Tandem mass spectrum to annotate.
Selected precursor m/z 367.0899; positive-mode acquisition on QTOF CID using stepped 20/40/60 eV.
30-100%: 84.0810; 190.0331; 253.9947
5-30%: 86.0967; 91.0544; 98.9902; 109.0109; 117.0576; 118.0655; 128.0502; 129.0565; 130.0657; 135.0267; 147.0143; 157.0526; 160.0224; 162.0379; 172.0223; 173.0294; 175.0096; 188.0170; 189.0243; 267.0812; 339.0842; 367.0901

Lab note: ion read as [M+H]+, so M = 367.0899 - 1.0073 = 366.0826 Da.
For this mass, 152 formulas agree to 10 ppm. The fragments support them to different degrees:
C17H13F3N2O4 -0.3 ppm, 84%
C13H12F2N8OS +0.9 ppm, 89%
C9H17F3N4O6S +1.5 ppm, 81%
C15H18N4O3S2 +1.6 ppm, 89%
Fragment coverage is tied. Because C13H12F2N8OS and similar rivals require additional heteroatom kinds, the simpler C15H18N4O3S2 is chosen (+1.6 ppm; RDBE 9).
Explained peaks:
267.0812 C12H15N2O3S+, loss of C3H4N2S
190.0331 C10H8NOS+, loss of C5H11N3O2S
162.0379 C9H8NS+, loss of C6H11N3O3S
147.0143 C8H5NS+, loss of C7H14N3O3S
86.0967 C5H12N+, loss of C10H7N3O3S2
84.0810 C5H10N+, loss of C10H9N3O3S2; tetrahydropyridinium (piperidine type)
Assign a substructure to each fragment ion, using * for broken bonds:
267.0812 *C(=O)Nc1ccc(S(=O)(=O)N2CCCCC2)cc1
86.0967 *N1CCCCC1
84.0810 *N1CCCCC1
Taken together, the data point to Cc1nnsc1C(=O)Nc1ccc(S(=O)(=O)N2CCCCC2)cc1 (C15H18N4O3S2).
